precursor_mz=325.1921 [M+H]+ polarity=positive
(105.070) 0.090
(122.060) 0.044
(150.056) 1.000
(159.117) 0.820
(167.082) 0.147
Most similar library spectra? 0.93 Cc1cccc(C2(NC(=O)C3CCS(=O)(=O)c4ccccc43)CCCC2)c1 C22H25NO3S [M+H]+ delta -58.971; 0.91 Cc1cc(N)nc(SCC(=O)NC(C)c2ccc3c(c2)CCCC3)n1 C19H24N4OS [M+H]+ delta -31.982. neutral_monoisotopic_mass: 324.1838. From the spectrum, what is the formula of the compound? C20H24N2O2. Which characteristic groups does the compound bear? amide; benzene ring; pyridine. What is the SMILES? Cc1cccc(C2(NC(=O)Cn3cccc(C)c3=O)CCCC2)c1. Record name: 2-(3-methyl-2-oxo-1,2-dihydropyridin-1-yl)-N-[1-(3-methylphenyl)cyclopentyl]acetamide. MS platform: Bruker timsTOF Pro 2. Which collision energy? 20 eV. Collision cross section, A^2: 253.5.
